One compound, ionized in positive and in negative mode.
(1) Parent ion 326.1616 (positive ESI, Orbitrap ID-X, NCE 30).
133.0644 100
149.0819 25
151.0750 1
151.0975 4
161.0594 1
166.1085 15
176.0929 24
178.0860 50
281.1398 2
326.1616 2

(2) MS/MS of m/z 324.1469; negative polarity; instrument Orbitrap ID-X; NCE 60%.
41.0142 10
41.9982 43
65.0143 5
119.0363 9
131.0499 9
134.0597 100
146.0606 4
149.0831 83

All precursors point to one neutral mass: 325.1543 from 326.1616 as [M+H]+; 325.1542 from 324.1469 as [M-H]-.
Chemical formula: C17H19N5O2. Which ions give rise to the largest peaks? from the [M-H]- precursor, 149.0831 C7H9N4-, 134.0597 C6H6N4-, 131.0499 C9H7O-, 119.0363 C5H3N4-, 41.9982 CNO-. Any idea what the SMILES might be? CCc1nn(C)c2n[nH]c(NC(=O)C3CCc4cccc(O)c43)c12.
